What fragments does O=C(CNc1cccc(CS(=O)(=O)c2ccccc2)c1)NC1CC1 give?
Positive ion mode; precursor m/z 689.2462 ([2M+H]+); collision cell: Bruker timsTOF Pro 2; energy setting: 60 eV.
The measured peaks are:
strong (>30%): 119.073 [C8H9N+] 203.118 [C12H15N2O+] 260.074 [C14H14NO2S+]
medium (5-30%): 118.065 [C8H8N+] 146.097
weak (<5%): 84.046 [C4H6NO+] 158.096 175.123 [C11H15N2+]
